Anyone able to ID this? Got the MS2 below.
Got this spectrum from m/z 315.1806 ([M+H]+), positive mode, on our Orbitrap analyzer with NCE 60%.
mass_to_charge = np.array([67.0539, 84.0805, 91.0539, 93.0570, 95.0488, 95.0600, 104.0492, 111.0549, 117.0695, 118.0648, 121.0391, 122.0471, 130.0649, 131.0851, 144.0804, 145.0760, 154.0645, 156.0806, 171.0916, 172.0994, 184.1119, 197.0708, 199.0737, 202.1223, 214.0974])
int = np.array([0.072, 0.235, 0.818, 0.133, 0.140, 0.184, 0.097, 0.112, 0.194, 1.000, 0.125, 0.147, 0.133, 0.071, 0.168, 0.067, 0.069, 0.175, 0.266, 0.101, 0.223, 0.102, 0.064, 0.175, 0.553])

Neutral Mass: 314.1743
Precursor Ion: C17H23N4O2+
Fragments: 214.0974 C12H12N3O+; 171.0916 C11H11N2+; 84.0805 C5H10N+
Formula: C17H22N4O2
Rdbe: 9
Groups: urea; benzene ring; pyrazole
Smiles: Cc1nn(-c2ccccc2)c(C)c1NC(=O)NCC1CCCO1
